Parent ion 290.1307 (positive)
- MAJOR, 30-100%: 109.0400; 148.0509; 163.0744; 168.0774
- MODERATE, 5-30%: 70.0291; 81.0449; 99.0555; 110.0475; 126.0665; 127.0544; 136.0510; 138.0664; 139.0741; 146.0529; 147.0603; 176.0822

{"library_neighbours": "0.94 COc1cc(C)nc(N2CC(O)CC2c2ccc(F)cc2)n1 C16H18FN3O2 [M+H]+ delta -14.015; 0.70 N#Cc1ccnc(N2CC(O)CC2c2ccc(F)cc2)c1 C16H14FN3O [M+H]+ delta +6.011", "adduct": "[M+H]+", "formula": "C15H16FN3O2", "fragments": "168.0774 C7H10N3O2+; 148.0509 C7H6N3O+; 109.0400 C5H5N2O+", "groups": "alcohol; methoxy; benzene ring; pyrrolidine; pyrimidine; aryl fluoride", "smiles": "N1(c2nccc(OC)n2)CC(O)CC1c1ccc(F)cc1", "name": "5-(4-fluorophenyl)-1-(4-methoxypyrimidin-2-yl)pyrrolidin-3-ol", "instrument": "Bruker timsTOF Pro 2", "collision_energy": "40 eV", "ccs": "162.5"}
